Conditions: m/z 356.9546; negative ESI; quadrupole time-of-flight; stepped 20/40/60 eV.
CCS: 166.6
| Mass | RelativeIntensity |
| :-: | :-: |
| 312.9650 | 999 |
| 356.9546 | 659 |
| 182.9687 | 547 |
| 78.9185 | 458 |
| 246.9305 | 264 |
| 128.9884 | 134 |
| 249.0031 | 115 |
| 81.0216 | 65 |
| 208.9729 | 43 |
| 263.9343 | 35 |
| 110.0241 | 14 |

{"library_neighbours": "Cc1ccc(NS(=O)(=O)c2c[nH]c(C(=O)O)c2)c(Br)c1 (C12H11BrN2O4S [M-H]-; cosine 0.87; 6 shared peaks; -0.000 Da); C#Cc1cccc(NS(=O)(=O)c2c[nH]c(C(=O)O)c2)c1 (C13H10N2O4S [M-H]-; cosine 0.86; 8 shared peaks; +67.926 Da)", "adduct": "[M-H]-", "formula": "C12H11BrN2O4S", "neutral_losses": "CO2 (carbon dioxide) to 312.9650", "diagnostic_ions": "78.9185 = bromide", "smiles": "O=S(=O)(Nc1ccc(Br)c(C)c1)c1c[nH]c(C(=O)O)c1"}
